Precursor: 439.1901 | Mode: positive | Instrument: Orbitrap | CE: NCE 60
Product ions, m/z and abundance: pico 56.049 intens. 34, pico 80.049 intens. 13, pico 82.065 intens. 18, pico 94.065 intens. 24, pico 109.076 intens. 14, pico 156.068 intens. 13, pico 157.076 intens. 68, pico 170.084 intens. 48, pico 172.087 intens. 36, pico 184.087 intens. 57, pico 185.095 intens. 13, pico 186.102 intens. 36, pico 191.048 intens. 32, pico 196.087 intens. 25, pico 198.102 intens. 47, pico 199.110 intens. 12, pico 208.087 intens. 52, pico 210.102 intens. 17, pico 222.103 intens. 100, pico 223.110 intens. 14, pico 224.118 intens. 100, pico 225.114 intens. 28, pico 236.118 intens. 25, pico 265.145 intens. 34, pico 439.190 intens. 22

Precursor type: [M+H]+. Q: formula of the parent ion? C22H27N6O2S+. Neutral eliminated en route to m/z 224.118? C8H13N3O2S. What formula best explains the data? C22H26N6O2S. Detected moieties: aniline nitrogen, sulfonamide, benzene ring, pyrrolidine, imidazole. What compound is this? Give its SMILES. CCn1cc(S(=O)(=O)N2CC3CN(c4ccc(-c5ccccc5)nn4)CC3C2)nc1C.
